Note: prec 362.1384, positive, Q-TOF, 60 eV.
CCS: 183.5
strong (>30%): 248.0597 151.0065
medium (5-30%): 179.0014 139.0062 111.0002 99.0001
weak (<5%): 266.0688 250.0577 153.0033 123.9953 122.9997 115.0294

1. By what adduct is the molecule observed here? [M+H]+
2. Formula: C17H20ClN5O2
3. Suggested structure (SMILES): CC(C)c1nc(C(=O)N2CCCC2C(N)=O)nn1-c1ccccc1Cl
